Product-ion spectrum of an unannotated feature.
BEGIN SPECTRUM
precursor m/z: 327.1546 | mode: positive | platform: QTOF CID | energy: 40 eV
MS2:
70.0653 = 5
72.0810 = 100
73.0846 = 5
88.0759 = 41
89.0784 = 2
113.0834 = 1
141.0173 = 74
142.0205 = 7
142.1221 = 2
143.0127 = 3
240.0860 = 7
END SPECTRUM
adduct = [M+H]+
formula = C16H23FN2O2S
smiles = CC(C)(CNC(=O)CSc1ccc(F)cc1)N1CCOCC1
name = 2-[(4-fluorophenyl)sulfanyl]-N-[2-methyl-2-(morpholin-4-yl)propyl]acetamide
